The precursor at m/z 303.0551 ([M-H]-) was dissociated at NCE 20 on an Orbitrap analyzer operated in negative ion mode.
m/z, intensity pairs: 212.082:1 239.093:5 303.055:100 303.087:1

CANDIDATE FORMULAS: C13H12N4O3S (-2.1 ppm), C11H6F2N8O (-2.9 ppm), C9H15ClF2N2O5 (-4.5 ppm); 28 CHNOPSFCl formulas within 5 ppm
FORMULA: C13H12N4O3S
RDBE: 10
SMILES: O=C1CCc2cc(S(=O)(=O)Nc3cccnn3)ccc2N1
